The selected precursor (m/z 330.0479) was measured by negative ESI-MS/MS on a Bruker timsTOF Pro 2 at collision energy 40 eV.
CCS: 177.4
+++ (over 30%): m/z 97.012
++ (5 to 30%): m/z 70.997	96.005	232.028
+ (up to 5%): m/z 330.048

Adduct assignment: [M-H]-. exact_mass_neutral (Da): 331.0546. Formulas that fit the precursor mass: C16H14ClN3OS (+1.7 ppm), C9H13F3N3O5P (+2.1 ppm), C12H4F3N9 (+3.0 ppm), C12H14ClN3O6 (-5.8 ppm), C9H11ClFN9S (+6.4 ppm); 84 CHNOPSFCl formulas within 10 ppm. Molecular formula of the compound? C16H14ClN3OS. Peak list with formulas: 232.028 C11H7ClN3O-; 97.012 C5H5S-; 96.005 C5H4S-. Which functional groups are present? amide, benzene ring, thiophene, pyrazole, aryl chloride. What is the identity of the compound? N-[1-(3-chlorophenyl)-3-methyl-1H-pyrazol-5-yl]-3-methylthiophene-2-carboxamide. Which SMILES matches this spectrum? c1ccc(-n2nc(C)cc2NC(=O)c2sccc2C)cc1Cl.
